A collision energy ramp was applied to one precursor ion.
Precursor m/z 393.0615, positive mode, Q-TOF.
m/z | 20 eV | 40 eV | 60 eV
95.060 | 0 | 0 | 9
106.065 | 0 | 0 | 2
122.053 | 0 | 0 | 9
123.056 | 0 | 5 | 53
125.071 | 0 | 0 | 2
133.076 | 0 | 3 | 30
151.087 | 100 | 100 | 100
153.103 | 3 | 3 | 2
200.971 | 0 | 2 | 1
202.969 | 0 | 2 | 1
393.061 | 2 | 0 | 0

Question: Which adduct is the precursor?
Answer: [M+H]+
Question: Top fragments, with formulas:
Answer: 151.087 C8H11N2O+, 133.076 C8H9N2+, 123.056 C6H7N2O+
Question: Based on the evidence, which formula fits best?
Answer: C18H18BrFN2O2
Question: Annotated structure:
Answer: CC(CC(=O)N1CCCc2cc[nH]c(=O)c21)c1ccc(F)c(Br)c1
